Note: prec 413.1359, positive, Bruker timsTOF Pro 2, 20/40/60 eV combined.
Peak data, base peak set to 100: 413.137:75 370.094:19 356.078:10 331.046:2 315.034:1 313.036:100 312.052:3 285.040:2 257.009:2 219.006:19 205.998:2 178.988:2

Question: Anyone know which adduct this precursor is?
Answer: [M+H]+
Question: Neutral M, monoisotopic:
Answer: 412.1278
Question: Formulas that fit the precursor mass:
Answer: C17H19F3N6OS (-1.7 ppm), C19H20ClF3N4O (+2.1 ppm), C18H25Cl2F3N2O (-2.4 ppm), C13H23F2N6O3PS (+6.8 ppm), C14H17FN8O6 (+7.6 ppm); 204 CHNOPSFCl formulas within 10 ppm
Question: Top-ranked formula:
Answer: C19H20ClF3N4O
Question: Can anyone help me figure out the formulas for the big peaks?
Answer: 370.094 C17H16ClF3N3O+; 356.078 C16H14ClF3N3O+; 313.036 C14H9ClF3N2O+
Question: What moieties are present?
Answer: amide, tertiary amine, benzene ring, piperazine, pyrazole, trifluoromethyl, aryl chloride
Question: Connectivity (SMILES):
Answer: CN1CCN(C(=O)c2nn(-c3cc(C(F)(F)F)ccc3Cl)c3c2CCC3)CC1
